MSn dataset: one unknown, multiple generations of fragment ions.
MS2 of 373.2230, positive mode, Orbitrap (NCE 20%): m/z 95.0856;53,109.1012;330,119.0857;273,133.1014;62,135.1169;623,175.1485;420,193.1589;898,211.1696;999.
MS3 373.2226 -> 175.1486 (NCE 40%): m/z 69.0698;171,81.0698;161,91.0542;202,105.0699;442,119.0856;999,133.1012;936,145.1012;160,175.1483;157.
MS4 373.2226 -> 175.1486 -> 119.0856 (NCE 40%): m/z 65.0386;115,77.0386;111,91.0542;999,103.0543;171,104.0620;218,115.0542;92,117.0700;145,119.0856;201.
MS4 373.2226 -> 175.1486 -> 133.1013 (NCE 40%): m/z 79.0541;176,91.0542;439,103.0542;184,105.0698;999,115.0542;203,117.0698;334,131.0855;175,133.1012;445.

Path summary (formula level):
C19H33O7+ -(C6H14O7)-> C13H19+ -(C4H8)-> C9H11+
C19H33O7+ -(C6H14O7)-> C13H19+ -(C3H6)-> C10H13+
Which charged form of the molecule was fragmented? [M+H]+
What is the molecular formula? C19H32O7
Structural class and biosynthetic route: Terpenoids; Apocarotenoids; Apocarotenoids(ε-)
Annotated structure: CC1=CC(=O)CC(C)(C)C1CCC(C)OC1OC(CO)C(O)C(O)C1O
Record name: 3,5,5-Trimethyl-4-[3-(beta-D-glucopyranosyloxy)butyl]-2-cyclohexene-1-one
Which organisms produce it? Epimedium sagittatum, Epimedium grandiflorum
